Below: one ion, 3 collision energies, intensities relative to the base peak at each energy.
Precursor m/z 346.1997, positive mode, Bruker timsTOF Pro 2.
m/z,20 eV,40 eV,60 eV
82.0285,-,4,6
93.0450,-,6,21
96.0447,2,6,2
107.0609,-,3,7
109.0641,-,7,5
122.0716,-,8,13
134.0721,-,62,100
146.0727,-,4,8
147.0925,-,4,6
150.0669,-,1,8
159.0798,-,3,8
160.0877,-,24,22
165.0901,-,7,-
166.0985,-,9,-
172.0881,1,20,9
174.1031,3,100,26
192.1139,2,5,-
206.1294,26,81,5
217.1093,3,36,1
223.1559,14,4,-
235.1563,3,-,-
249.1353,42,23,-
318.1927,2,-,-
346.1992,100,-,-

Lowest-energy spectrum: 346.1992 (C16H24N7O2+) on top. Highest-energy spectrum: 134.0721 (C7H8N3+) on top.
Which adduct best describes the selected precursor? [M+H]+. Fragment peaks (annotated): 249.1353 C12H17N4O2+, 223.1559 C11H19N4O+, 217.1093 C11H13N4O+, 206.1294 C11H16N3O+, 174.1031 C10H12N3+, 172.0881 C10H10N3+, 160.0877 C9H10N3+, 134.0721 C7H8N3+. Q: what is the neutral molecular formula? C16H23N7O2. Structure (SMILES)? CCn1nncc1C(=O)NCC1CC(OC)CN1c1cc(C)ncn1.
